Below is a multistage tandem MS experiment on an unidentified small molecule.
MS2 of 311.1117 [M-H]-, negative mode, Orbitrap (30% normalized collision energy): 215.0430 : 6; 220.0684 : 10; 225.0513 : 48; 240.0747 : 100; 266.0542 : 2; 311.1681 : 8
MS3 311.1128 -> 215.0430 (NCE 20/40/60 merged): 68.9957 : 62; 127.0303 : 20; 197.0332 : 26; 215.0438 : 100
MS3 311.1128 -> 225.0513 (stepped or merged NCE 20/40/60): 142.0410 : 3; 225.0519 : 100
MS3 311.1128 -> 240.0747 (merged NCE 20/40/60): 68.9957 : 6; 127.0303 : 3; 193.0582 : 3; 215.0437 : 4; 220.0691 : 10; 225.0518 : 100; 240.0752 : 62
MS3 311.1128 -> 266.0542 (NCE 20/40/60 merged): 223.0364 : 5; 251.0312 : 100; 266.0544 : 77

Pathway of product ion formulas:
C14H14F3N4O- -(C4H8NO)-> C10H6F3N3-
C14H14F3N4O- -(C3H5NO)-> C11H9F3N3-
C14H14F3N4O- -(C2H7N)-> C12H7F3N3O-
{"formula": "C14H15F3N4O", "smiles": "CCNC(=O)CN(C)c1nc(C(F)(F)F)nc2ccccc12"}
